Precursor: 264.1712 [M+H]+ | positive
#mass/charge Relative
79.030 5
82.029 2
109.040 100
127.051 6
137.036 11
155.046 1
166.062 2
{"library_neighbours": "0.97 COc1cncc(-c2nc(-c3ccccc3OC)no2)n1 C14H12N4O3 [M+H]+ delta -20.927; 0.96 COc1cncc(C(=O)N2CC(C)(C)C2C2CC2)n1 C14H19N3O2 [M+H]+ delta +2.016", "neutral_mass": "263.1634", "formula": "C14H21N3O2", "precursor_ion": "C14H22N3O2+", "fragments": "137.036 C6H5N2O2+; 109.040 C5H5N2O+; 79.030 C4H3N2+", "smiles": "COc1cncc(C(=O)N2CC(C)(C)C2C(C)C)n1", "instrument": "Bruker timsTOF Pro 2", "collision_energy": "40 eV", "ccs": "161.0"}
